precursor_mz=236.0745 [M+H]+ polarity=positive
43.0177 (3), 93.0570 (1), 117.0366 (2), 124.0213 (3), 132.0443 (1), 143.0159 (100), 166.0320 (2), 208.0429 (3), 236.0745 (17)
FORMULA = C12H13NO2S
PRECURSOR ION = C12H14NO2S+
CLASS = Anilides
NAME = Carboxin
SMILES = CC1=C(C(=O)Nc2ccccc2)SCCO1
INSTRUMENT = Orbitrap ID-X
COLLISION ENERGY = 20% (normalized)
